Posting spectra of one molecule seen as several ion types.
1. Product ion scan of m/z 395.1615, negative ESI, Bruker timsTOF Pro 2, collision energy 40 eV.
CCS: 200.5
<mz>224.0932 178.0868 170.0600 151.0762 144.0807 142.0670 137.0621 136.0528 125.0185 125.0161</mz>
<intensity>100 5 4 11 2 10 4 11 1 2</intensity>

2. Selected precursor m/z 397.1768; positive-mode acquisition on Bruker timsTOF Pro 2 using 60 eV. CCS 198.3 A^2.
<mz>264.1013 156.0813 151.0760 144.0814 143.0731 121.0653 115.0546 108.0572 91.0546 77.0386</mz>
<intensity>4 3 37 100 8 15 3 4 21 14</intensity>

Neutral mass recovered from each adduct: 396.1688 from 395.1615 as [M-H]-; 396.1695 from 397.1768 as [M+H]+.
{"formula": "C22H24N2O5", "fragments": "from the [M+H]+ precursor, 151.0760 C9H11O2+, 144.0814 C10H10N+, 121.0653 C8H9O+, 91.0546 C7H7+, 77.0386 C6H5+", "smiles": "COc1cc(CN(CC(=O)O)C(=O)Cc2c[nH]c3cccc(C)c23)cc(OC)c1"}
